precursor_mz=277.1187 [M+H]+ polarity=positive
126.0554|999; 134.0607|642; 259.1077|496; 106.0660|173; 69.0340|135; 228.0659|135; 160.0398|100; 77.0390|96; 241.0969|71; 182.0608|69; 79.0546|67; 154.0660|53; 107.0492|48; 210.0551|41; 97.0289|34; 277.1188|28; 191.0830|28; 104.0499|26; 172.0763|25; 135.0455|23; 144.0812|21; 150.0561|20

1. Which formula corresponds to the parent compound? C14H16N2O4
2. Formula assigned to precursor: C14H17N2O4+
3. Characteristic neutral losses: H2O (water) to 259.1077
4. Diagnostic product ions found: 77.0390 = phenyl
5. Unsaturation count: 8
6. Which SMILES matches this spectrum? CNC(=O)C1(C(=O)Nc2cc(C(=O)O)ccc2C)CC1
7. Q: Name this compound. 4-methyl-3-[1-(methylcarbamoyl)cyclopropaneamido]benzoic acid
8. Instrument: Bruker timsTOF Pro 2
9. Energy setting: 20/40/60 eV combined
10. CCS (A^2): 166.6
